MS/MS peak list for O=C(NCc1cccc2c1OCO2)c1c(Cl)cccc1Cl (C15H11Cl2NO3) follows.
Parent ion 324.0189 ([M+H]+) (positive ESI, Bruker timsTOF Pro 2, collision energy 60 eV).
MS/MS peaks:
#Product m/z,norm. int. [%],Annotation
172.958,38,C7H3Cl2O+
144.961,35,C6H3Cl2+
135.044,69,C8H7O2+
108.984,13,C6H2Cl+
105.034,37,C7H5O+
79.055,25,C6H7+
77.039,100,C6H5+
Ion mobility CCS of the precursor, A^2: 165.4
